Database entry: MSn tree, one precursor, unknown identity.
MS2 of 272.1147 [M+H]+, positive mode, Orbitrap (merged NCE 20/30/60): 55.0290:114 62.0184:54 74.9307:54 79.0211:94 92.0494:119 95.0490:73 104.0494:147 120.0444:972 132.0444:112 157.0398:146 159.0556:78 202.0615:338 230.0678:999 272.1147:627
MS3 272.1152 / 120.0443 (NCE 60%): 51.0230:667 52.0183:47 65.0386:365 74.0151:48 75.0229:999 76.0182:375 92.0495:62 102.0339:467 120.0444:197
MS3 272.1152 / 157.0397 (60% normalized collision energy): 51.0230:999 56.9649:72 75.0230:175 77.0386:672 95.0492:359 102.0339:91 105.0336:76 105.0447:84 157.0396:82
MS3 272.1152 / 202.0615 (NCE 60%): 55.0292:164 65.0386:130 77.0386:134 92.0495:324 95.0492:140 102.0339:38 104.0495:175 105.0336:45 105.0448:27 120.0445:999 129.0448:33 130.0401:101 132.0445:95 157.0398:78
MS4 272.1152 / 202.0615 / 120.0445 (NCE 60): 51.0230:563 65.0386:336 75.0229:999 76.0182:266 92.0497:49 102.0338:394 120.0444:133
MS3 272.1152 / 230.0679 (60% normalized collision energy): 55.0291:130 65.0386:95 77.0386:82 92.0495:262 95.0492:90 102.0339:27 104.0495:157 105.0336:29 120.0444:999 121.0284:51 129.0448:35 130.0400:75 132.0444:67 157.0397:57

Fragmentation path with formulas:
C13H14N5O2+, minus C3H6 gives C10H8N5O2+
{"formula": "C13H13N5O2", "class": "Organoheterocyclic compounds / Triazolopyrimidines", "smiles": "C(CC)Oc1ccccc1-c1nc2[nH][nH]nc-2c(=O)n1", "name": "Zaprinast"}
